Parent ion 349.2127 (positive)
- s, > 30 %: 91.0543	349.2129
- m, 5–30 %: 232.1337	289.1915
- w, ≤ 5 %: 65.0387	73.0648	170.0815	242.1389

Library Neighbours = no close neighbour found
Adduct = [M+H]+
Formula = C19H28N2O4
Smiles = CCC(OC)C(=O)NC1(C(=O)OC)CCCN(Cc2ccccc2)C1
Instrument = Bruker timsTOF Pro 2
Collision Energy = 20/40/60 eV combined
Ccs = 184.8
